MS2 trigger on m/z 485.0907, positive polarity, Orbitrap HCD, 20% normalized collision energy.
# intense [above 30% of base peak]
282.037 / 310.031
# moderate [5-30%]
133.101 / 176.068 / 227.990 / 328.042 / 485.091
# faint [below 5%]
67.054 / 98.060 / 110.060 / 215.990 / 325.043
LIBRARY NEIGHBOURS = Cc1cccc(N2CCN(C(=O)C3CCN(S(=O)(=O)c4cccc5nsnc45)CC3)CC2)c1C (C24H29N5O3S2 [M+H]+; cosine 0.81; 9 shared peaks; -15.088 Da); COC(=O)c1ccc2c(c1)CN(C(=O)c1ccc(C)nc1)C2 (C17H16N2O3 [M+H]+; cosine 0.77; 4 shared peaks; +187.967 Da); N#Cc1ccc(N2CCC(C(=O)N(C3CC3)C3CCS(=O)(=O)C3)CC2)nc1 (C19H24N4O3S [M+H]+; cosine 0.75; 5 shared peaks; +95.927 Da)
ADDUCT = [M+H]+
NEUTRAL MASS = 484.0851
CANDIDATE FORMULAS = C27H13N6O2P (-0.7 ppm), C14H18F2N6O9S (+2.1 ppm), C20H19F3N4O3S2 (-3.4 ppm); 251 CHNOPSFCl formulas within 5 ppm
FORMULA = C20H19F3N4O3S2
FRAGMENTS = 310.031 C12H12N3O3S2+; 282.037 C11H12N3O2S2+; 227.990 C7H6N3O2S2+
GROUPS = amide; sulfonamide; benzene ring; piperidine; trifluoromethyl
SMILES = O=C(NCc1cccc(C(F)(F)F)c1)C1CCN(S(=O)(=O)c2cccc3nsnc23)CC1
